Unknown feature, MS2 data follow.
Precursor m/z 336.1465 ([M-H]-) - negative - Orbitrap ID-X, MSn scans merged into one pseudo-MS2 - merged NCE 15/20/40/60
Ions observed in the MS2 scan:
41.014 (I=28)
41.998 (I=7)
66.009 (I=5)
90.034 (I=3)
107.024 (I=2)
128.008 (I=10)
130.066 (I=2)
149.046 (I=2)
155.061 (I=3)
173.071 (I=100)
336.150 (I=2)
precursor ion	C18H18N5O2-
diagnostic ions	41.998 = cyanate
formula	C18H19N5O2
rdbe	12
groups	amide; benzene ring; pyrimidine
smiles	Cc1ccc(C(=O)N2CC(Oc3cc(C)nc4ncnn34)C2)c(C)c1
name	1-(2,4-dimethylbenzoyl)-3-({5-methyl-[1,2,4]triazolo[1,5-a]pyrimidin-7-yl}oxy)azetidine
